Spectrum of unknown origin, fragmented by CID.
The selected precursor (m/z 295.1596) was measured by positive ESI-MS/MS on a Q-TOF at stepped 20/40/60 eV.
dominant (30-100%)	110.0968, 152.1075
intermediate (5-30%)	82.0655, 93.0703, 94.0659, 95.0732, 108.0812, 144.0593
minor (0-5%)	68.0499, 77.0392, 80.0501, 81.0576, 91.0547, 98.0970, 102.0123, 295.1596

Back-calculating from [M+H]+, 295.1596 - 1.0073 yields a neutral mass of 294.1523 Da.
Mass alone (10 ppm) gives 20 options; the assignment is C14H22N4OS, error +3.0 ppm, RDBE 6.
Sub-formulas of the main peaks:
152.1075 C9H14NO+, loss of C5H9N3S
144.0593 C5H10N3S+, loss of C9H13NO
110.0968 C7H12N+, loss of C7H11N3OS
108.0812 C7H10N+, loss of C7H13N3OS
102.0123 C2H4N3S+, loss of C12H19NO
98.0970 C6H12N+, loss of C8H11N3OS
95.0732 C6H9N+, loss of C8H14N3OS
94.0659 C6H8N+, loss of C8H15N3OS
82.0655 C5H8N+, loss of C9H15N3OS
Bond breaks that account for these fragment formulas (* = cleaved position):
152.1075 *C(C)c1ncc(C(C)(C)C)o1
144.0593 *Sc1nncn1C(C)C
102.0123 *Sc1nncn1*
Thus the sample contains 3-{[1-(5-tert-butyl-1,3-oxazol-2-yl)ethyl]sulfanyl}-4-(propan-2-yl)-4H-1,2,4-triazole (C14H22N4OS), drawn as CC(Sc1nncn1C(C)C)c1ncc(C(C)(C)C)o1.
